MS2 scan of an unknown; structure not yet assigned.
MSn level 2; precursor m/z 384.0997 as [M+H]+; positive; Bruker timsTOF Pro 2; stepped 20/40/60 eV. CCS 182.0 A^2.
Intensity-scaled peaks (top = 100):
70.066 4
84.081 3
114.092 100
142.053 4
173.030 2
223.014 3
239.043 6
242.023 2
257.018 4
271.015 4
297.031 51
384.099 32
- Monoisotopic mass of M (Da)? 383.0915
- Which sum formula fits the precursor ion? C17H17F3N3O2S+
- Main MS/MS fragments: 297.031 C13H8F3N2OS+, 271.015 C11H6F3N2OS+, 239.043 C11H6F3N2O+, 114.092 C6H12NO+, 70.066 C4H8N+
- Deduce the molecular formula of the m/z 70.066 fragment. C4H8N+
- Which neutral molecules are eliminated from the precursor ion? C4H9NO (morpholine) to 297.031
- Proposed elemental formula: C17H16F3N3O2S
- Rings/DBs: 10
- Substructures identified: tertiary amine; nitrile; thioether; pyridine; morpholine; furan; trifluoromethyl
- Tentative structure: N#Cc1c(C(F)(F)F)cc(-c2ccco2)nc1SCCN1CCOCC1
- Common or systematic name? 6-(furan-2-yl)-2-{[2-(morpholin-4-yl)ethyl]sulfanyl}-4-(trifluoromethyl)pyridine-3-carbonitrile
